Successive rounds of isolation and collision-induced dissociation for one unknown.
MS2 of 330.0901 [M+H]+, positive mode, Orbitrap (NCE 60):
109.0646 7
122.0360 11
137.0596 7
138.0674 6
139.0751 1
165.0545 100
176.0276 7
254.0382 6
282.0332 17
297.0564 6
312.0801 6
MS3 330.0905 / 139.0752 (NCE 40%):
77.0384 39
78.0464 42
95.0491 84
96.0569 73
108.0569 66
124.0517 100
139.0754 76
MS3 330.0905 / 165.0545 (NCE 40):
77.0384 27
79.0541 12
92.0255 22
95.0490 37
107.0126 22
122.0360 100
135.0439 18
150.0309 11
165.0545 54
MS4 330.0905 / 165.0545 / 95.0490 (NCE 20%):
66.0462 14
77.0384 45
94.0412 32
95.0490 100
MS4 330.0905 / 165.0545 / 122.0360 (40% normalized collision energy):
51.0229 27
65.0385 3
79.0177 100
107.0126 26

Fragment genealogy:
C16H16N3O3S+, minus C8H5N3OS gives C8H11O2+
C16H16N3O3S+, minus C7H7N3S gives C9H9O3+, minus C3H2O2 gives C6H7O+
C16H16N3O3S+, minus C7H7N3S gives C9H9O3+, minus C2H3O gives C7H6O2+
Formula	C16H15N3O3S
Smiles	COc1ccc(C(=O)Nc2c(C)ccc3nsnc23)c(OC)c1
Name	2,4-dimethoxy-N-(5-methyl-2,1,3-benzothiadiazol-4-yl)benzamide
